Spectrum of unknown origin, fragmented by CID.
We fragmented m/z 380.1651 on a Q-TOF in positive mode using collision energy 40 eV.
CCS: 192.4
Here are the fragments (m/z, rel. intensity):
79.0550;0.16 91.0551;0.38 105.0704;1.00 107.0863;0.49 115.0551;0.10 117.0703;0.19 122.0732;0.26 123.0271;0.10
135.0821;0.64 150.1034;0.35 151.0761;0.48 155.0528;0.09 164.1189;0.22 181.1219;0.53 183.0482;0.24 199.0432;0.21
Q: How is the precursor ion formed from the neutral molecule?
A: [M+H]+
Q: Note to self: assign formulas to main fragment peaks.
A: 150.1034 C8H12N3+; 135.0821 C9H11O+; 107.0863 C8H11+; 105.0704 C8H9+; 91.0551 C7H7+
Q: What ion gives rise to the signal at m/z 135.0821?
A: C9H11O+
Q: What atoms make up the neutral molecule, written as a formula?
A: C18H25N3O4S
Q: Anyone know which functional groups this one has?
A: methoxy; sulfonamide; benzene ring; pyrazole
Q: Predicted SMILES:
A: CCn1cc(C2OCCC2NS(=O)(=O)c2ccc(OC)c(C)c2C)cn1
